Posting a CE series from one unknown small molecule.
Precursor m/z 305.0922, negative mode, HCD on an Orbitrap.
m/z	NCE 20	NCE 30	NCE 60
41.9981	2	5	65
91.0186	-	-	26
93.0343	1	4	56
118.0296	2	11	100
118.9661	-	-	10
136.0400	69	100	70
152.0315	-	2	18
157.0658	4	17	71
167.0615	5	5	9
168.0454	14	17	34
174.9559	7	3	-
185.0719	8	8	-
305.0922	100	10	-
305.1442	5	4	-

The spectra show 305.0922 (C18H13N2O3-) as the strongest signal at low energy, with 118.0296 (C7H4NO-) taking its place at high energy.
Q: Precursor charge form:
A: [M-H]-
Q: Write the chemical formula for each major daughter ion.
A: 168.0454 C11H6NO-; 136.0400 C7H6NO2-; 118.0296 C7H4NO-; 93.0343 C6H5O-; 91.0186 C6H3O-; 41.9981 CNO-
Q: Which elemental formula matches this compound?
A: C18H14N2O3
Q: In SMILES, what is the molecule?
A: O=C(NN=Cc1c(O)ccc2ccccc12)c1ccccc1O
Q: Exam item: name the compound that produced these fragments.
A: HNASH
